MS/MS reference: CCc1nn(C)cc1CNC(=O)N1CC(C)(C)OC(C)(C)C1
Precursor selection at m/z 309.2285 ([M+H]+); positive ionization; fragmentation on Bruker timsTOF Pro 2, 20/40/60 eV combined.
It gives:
strong (>30%): 111.092 123.092 166.098 309.229
medium (5-30%): 95.061 109.076 170.118
weak (<5%): 73.065 82.066 83.061 126.128
CCS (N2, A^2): 184.3
